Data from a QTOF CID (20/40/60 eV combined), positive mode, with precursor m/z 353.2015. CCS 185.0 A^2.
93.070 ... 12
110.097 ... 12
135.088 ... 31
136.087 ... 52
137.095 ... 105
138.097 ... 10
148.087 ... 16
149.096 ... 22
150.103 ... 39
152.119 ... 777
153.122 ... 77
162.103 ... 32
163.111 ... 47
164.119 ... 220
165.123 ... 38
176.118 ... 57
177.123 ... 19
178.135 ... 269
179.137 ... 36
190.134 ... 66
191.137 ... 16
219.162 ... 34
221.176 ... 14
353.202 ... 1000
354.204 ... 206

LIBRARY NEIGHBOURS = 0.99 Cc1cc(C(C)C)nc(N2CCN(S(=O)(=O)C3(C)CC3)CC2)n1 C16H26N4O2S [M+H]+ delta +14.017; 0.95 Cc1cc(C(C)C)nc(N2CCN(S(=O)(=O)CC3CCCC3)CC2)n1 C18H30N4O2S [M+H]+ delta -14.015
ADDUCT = [M+H]+
NEUTRAL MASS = 352.1933
FORMULA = C17H28N4O2S
GROUPS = sulfonamide, piperazine, pyrimidine
SMILES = c1(N2CCN(S(=O)(=O)CCC3CC3)CC2)nc(C)cc(C(C)C)n1
